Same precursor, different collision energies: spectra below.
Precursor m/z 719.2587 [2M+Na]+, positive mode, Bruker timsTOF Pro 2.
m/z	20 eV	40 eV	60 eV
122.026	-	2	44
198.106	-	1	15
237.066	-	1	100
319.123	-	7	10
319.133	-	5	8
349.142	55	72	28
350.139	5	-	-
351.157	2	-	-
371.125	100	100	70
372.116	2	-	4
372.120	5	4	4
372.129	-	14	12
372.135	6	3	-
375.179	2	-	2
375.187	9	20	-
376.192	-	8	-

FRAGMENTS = 237.066 C14H9N2O2+
FORMULA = C18H16N6O2
NAME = 3-(furan-2-yl)-N-[(4-methyl-4H-1,2,4-triazol-3-yl)methyl]-1-phenyl-1H-pyrazole-5-carboxamide
SMILES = Cn1cnnc1CNC(=O)c1cc(-c2ccco2)nn1-c1ccccc1
